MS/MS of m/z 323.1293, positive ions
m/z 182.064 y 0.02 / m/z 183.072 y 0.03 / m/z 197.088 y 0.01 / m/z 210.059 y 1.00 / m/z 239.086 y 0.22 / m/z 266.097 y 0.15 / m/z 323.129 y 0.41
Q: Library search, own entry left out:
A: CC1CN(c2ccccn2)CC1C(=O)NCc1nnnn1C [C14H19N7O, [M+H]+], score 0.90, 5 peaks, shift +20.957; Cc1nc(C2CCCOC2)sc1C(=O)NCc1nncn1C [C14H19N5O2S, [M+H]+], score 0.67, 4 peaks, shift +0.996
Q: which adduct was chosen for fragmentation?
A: [M+H]+
Q: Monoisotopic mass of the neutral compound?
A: 322.1212
Q: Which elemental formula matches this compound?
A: C13H18N6O2S
Q: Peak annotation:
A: 239.086 C11H15N2O2S+; 210.059 C10H12NO2S+
Q: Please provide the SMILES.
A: Cc1nc(C2CCCOC2)sc1C(=O)NCc1nnnn1C
Q: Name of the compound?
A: 4-methyl-N-[(1-methyl-1H-1,2,3,4-tetrazol-5-yl)methyl]-2-(oxan-3-yl)-1,3-thiazole-5-carboxamide
Q: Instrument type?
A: Bruker timsTOF Pro 2
Q: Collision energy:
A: 20 eV
Q: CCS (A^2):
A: 180.4
